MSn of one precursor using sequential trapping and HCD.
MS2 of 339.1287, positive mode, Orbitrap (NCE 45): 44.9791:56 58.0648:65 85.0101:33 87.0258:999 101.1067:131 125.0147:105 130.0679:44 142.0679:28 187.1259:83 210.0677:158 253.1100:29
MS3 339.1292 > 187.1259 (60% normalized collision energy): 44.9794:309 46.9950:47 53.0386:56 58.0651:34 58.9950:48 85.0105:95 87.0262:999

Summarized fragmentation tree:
C17H24ClN2OS+ -(C8H5ClO)-> C9H19N2S+
{"adduct": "[M+H]+", "formula": "C17H23ClN2OS", "smiles": "c1(Cl)ccccc1CC(=O)N1CCCN(C2CCSC2)CC1"}
